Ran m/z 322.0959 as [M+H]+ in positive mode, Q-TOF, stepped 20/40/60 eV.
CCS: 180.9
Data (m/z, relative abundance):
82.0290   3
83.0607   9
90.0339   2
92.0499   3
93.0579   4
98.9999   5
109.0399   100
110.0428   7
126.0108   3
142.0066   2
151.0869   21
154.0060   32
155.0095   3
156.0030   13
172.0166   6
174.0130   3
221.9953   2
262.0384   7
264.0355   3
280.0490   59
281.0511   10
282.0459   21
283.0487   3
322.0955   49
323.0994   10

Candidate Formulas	C8H22Cl2N5O2P (-0.6 ppm), C15H16ClN3O3 (+1.9 ppm), C9H17F2NO9 (+4.6 ppm); 66 CHNOPSFCl formulas within 10 ppm
Formula	C15H16ClN3O3
Fragments	280.0490 C12H11ClN3O3+; 262.0384 C12H9ClN3O2+; 172.0166 C7H7ClNO2+; 154.0060 C7H5ClNO+; 151.0869 C8H11N2O+; 109.0399 C5H5N2O+; 93.0579 C6H7N+; 83.0607 C4H7N2+
Smiles	Cc1c(C(=O)Nc2ccc(C(=O)O)c(Cl)c2)cnn1C(C)C
